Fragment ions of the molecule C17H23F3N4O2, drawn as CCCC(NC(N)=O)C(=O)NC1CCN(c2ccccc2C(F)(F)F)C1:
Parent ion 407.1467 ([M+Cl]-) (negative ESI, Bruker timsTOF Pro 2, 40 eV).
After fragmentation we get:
ms2:
  - [122.0516, 4]
  - [155.1194, 6, "C8H15N2O-"]
  - [160.0363, 25]
  - [328.1651, 100, "C16H21F3N3O-"]
CCS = 269.7
